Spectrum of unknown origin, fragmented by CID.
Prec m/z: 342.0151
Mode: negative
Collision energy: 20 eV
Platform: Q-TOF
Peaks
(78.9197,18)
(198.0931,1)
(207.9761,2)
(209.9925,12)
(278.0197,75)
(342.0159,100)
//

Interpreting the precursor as [M-H]- gives M = 342.0151 + 1.0073, i.e. 343.0224 Da.
The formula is C14H15BrFNO3 (+1.3 ppm, RDBE 7).
Key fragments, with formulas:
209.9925 C9H9BrN-, loss of C5H5FO3
78.9197 Br-, loss of C14H14FNO3; bromide
Observed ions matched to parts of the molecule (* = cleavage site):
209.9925 *NCCCc1ccc(Br)cc1*
The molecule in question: 1-{[3-(4-bromo-2-fluorophenyl)propyl]carbamoyl}cyclopropane-1-carboxylic acid (C14H15BrFNO3), SMILES O=C(O)C1(C(=O)NCCCc2ccc(Br)cc2F)CC1.
